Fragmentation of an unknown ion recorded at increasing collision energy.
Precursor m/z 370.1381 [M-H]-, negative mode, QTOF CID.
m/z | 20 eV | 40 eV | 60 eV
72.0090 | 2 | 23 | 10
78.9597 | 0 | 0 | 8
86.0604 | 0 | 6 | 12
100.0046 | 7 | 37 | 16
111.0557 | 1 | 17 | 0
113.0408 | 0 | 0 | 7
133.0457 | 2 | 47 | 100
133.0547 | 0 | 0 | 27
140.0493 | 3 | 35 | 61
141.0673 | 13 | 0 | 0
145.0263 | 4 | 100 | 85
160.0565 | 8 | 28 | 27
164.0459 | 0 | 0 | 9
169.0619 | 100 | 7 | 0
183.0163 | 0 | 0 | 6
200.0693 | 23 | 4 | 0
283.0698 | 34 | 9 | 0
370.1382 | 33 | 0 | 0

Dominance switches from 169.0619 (C7H9N2O3-) to 133.0457 (C9H6F-) across the collision energy range.
Assigned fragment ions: 283.0698 C13H10F3N2O2-; 200.0693 C10H9F3N-; 169.0619 C7H9N2O3-; 160.0565 C10H7FN-; 145.0263 C7H4F3-; 141.0673 C6H9N2O2-; 140.0493 C10H6N-; 133.0457 C9H6F-
State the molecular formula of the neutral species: C17H20F3N3O3
Candidate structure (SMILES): O=C(NCC(=O)N1CCOCC1)NC1CC1c1ccccc1C(F)(F)F
